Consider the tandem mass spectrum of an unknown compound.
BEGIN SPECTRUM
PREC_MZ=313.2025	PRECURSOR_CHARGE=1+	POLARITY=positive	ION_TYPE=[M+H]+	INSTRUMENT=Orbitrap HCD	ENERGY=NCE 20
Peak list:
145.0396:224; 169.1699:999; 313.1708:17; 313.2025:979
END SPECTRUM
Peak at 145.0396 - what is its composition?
C8H5N2O+
Write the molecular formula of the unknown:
C18H24N4O
Double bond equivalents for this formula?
9
Identify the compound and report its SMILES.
O=C(c1c[nH]c2ncccc12)N1CCN(C2CCCCC2)CC1
What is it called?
1-CYCLOHEXYL-4-{1H-PYRROLO[2,3-B]PYRIDINE-3-CARBONYL}PIPERAZINE
